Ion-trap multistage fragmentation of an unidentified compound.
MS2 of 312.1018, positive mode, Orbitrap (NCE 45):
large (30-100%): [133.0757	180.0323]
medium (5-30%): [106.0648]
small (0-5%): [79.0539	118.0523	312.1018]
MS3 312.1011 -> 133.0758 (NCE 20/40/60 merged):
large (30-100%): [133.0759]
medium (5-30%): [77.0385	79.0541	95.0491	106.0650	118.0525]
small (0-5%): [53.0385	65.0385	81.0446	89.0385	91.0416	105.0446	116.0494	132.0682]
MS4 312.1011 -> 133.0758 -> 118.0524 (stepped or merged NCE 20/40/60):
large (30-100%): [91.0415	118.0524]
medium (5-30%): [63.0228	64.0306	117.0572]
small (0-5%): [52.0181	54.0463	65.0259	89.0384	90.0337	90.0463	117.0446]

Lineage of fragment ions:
C16H15ClN5+ -(C8H6ClN3)-> C8H9N2+ -(CH3)-> C7H6N2+
Adduct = [M+H]+
Formula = C16H14ClN5
Smiles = Clc1ccc2ncnc(N3C4CCC3c3cn[nH]c3C4)c2c1
